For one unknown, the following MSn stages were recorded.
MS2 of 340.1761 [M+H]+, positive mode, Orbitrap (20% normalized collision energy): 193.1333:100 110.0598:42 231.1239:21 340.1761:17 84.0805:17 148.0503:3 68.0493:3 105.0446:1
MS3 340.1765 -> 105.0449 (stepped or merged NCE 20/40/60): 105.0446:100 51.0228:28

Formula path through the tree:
C18H22N5O2+ -(C12H17N3O2)-> C6H5N2+
Determine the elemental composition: C18H21N5O2. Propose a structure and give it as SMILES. Cc1noc(C)c1CN1CCCCC1c1nc(-c2cccnc2)no1. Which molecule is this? 3-(5-{1-[(3,5-DIMETHYL-1,2-OXAZOL-4-YL)METHYL]PIPERIDIN-2-YL}-1,2,4-OXADIAZOL-3-YL)PYRIDINE.
